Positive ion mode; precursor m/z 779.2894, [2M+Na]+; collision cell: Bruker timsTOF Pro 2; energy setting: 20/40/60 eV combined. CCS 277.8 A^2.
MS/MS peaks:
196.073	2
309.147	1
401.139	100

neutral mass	378.1492
formula	C21H19FN4O2
rdbe	14
smiles	CC(NC(=O)c1ccn(-c2ccc(F)cc2)n1)c1ccc2c(c1)CCC(=O)N2
